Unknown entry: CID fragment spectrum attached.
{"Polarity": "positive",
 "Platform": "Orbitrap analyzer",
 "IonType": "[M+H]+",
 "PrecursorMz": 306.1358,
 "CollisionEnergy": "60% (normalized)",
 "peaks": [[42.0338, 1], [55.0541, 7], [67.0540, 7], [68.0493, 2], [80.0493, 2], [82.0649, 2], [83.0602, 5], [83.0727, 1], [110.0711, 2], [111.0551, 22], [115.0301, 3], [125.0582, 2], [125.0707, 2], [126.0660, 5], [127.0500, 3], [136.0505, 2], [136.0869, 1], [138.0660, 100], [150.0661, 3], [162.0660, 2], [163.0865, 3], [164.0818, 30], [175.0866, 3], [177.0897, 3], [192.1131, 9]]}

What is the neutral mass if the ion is [M+H]+? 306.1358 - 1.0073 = 305.1285 Da.
Of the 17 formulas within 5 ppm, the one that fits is C14H16FN5O2 (-0.9 ppm, RDBE 9).
Explaining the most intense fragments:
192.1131 C10H14N3O+, loss of C4H3FN2O
164.0818 C8H10N3O+, loss of C6H7FN2O
138.0660 C6H8N3O+, loss of C8H9FN2O
111.0551 C5H7N2O+, loss of C9H10FN3O
83.0602 C4H7N2+, loss of C10H10FN3O2
67.0540 C5H7+, loss of C9H10FN5O2
55.0541 C4H7+, loss of C10H10FN5O2
Here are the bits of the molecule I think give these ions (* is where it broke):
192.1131 *C1CCN(c2nccn(C)c2=O)CC1
111.0551 *c1nccn(C)c1=O
Annotation: Cn1ccnc(N2CCC(Oc3ncc(F)cn3)CC2)c1=O, C14H16FN5O2
